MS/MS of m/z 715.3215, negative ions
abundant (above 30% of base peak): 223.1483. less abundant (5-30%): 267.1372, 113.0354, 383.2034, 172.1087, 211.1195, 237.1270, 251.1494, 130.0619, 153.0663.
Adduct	[M-H]-
Formula	C36H44N8O8
Class	Organic acids and derivatives > Carboxylic acids and derivatives > Amino acids, peptides, and analogues
Groups	lactam, phenol, benzene ring, indole, pyrrolidine
Smiles	C1(=O)NCC(=O)NC(Cc2ccc(O)cc2)C(=O)NCC(=O)NC(Cc2c[nH]c3ccccc23)C(=O)N2CCCC2C(=O)NCC(=O)NC1C(C)C
Name	Cyclo(glycyltryptophylprolylglycylvalylglycyltyrosyl)
Instrument	Orbitrap ID-X, MSn scans merged into one pseudo-MS2
Collision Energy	stepped or merged NCE 20/30/40/60
